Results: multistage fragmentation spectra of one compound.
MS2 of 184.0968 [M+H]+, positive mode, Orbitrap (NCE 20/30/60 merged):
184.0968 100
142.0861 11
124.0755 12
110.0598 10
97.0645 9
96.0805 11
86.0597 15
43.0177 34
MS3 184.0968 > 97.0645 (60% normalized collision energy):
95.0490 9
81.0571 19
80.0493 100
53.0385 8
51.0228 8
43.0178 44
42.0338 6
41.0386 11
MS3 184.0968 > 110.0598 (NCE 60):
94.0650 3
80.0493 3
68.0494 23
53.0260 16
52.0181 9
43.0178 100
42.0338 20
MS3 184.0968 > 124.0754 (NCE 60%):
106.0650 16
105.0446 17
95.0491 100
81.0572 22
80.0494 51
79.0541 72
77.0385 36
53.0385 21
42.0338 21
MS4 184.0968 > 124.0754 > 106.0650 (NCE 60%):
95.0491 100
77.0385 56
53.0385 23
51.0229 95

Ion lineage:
C9H14NO3+ -(C3H6O2)-> C6H8NO+
C9H14NO3+ -(C2H4O2)-> C7H10NO+ -(H2O)-> C7H8N+
Formula: C9H13NO3
Name: 3-(dimethyl-1,2-oxazol-4-yl)-2-methylpropanoic acid
Smiles: Cc1noc(C)c1CC(C)C(=O)O
